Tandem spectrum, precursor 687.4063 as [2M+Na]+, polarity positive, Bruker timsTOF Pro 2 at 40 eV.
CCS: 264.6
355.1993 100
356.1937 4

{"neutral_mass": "332.2100", "formula": "C19H28N2O3", "precursor_ion": "C38H56N4NaO6+", "fragments": "355.1993 C19H28N2NaO3+"}
